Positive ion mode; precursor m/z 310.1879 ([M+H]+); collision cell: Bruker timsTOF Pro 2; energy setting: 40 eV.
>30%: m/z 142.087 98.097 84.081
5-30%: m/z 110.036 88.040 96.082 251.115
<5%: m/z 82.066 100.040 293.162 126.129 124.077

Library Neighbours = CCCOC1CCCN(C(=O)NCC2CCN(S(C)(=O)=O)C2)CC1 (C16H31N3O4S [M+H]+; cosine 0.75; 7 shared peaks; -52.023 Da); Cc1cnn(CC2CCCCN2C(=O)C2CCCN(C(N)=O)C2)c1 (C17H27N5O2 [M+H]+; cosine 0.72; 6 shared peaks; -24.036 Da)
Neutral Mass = 309.1801
Formula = C14H23N5O3
Precursor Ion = C14H24N5O3+
Diagnostic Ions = 84.081 = tetrahydropyridinium (piperidine type)
Smiles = CC(C)OCC(=O)N1CCC(n2cnc(C(N)=O)c2N)CC1
